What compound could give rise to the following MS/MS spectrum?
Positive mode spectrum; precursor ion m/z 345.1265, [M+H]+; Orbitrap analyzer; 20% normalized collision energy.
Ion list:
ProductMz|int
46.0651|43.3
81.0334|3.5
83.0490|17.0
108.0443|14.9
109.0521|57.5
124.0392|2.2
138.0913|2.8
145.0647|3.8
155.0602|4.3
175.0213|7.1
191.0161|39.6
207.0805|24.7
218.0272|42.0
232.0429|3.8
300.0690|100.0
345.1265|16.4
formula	C18H20N2O3S
smiles	CN(C)C(CNS(=O)(=O)c1ccc2ccccc2c1)c1ccco1
